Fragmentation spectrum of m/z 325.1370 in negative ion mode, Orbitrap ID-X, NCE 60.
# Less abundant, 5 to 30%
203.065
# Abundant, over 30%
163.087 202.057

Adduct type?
[M-H]-
Neutral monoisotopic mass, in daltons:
326.1453
Give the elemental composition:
C19H22N2OS
Can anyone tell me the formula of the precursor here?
C19H21N2OS-
Annotation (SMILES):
CCc1ccc(-c2csc(NC(=O)C3CC4CCC3C4)n2)cc1
